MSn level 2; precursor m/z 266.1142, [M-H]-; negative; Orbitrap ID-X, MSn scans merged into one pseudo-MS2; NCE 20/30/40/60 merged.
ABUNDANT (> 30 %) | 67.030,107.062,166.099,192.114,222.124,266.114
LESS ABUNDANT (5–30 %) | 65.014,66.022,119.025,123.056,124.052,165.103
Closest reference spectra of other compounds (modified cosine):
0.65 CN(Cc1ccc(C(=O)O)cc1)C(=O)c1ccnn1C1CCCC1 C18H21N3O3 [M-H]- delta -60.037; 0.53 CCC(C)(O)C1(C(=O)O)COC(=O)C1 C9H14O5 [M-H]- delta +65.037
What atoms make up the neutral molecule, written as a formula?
C12H17N3O4
Which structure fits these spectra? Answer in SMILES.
CCCN(CC(=O)O)C(=O)c1cnc2n1CCOC2
